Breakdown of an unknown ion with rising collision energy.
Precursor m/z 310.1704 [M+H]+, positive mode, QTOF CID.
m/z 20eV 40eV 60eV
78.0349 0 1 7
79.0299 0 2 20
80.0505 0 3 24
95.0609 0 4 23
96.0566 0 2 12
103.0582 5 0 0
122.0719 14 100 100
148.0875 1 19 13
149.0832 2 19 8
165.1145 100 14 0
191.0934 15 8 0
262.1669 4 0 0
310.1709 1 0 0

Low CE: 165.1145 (C8H13N4+) most intense. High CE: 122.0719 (C6H8N3+) most intense.
Assign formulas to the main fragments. 191.0934 C9H11N4O+; 165.1145 C8H13N4+; 149.0832 C7H9N4+; 148.0875 C8H10N3+; 122.0719 C6H8N3+; 96.0566 C4H6N3+; 95.0609 C5H7N2+; 80.0505 C5H6N+
Based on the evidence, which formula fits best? C14H23N5OS
Can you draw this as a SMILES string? CCC(CSC)NC(=O)N1CCN(c2ncccn2)CC1
